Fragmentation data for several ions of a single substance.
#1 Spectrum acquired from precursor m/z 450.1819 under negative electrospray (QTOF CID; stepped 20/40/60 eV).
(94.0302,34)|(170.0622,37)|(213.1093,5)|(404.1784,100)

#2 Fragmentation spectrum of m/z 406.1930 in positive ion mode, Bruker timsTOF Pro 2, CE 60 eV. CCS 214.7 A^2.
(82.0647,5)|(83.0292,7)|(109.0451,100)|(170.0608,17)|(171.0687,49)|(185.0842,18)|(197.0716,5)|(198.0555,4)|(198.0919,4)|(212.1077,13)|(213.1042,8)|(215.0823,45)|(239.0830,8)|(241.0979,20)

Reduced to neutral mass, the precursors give 405.1837 from 450.1819 as [M+HCOO]-; 405.1857 from 406.1930 as [M+H]+.
FORMULA	C24H24FN3O2
FRAGMENTS	from the [M+H]+ precursor, 241.0979 C14H13N2O2+, 239.0830 C14H11N2O2+, 215.0823 C12H11N2O2+, 109.0451 C7H6F+, 82.0647 C5H8N+
NAME	N-{1-[(2-fluorophenyl)methyl]piperidin-4-yl}-3-(pyridin-4-yloxy)benzamide
SMILES	O=C(NC1CCN(Cc2ccccc2F)CC1)c1cccc(Oc2ccncc2)c1
